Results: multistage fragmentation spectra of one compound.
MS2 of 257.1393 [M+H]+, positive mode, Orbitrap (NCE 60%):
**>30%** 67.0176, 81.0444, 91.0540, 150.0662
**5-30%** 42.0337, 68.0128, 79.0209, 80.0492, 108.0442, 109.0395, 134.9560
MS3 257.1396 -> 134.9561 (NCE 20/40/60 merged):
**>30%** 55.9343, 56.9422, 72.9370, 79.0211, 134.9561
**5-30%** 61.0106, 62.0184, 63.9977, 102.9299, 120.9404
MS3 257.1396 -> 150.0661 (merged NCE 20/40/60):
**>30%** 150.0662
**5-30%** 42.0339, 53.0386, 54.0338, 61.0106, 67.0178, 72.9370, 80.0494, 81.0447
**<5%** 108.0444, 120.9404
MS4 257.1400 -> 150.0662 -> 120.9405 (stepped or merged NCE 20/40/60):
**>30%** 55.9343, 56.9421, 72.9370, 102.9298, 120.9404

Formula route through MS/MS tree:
C14H17N4O+ -(C7H9N)-> C7H8N3O+
Formula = C14H16N4O
Smiles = Cc1nc(N)nc(C)c1C(=O)NCc1ccccc1
